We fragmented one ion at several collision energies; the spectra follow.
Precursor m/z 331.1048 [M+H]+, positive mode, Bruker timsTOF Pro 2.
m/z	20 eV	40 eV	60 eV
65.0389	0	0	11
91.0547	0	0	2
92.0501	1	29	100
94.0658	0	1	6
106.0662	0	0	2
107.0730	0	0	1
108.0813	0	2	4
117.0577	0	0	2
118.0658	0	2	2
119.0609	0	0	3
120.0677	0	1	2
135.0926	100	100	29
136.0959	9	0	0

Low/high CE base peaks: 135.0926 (C8H11N2+) / 92.0501 (C6H6N+).
- MolecularFormula: C16H18N4S2
- Structure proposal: CN(C)c1ncccc1CNCc1csc(-c2cccs2)n1
- Which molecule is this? N,N-dimethyl-3-[({[2-(thiophen-2-yl)-1,3-thiazol-4-yl]methyl}amino)methyl]pyridin-2-amine
